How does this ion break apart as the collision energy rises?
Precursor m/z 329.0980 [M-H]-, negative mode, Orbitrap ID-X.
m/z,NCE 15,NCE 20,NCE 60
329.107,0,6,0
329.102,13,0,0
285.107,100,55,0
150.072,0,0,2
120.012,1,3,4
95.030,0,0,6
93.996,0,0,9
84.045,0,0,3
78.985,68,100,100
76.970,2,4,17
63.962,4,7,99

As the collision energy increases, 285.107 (C13H18FN2O2S-) gives way to 78.985 (CH3O2S-) as the dominant ion.
Q: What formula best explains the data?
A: C14H19FN2O4S
Q: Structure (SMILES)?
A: CS(=O)(=O)N1CCCN(C(C(=O)O)c2ccc(F)cc2)CC1
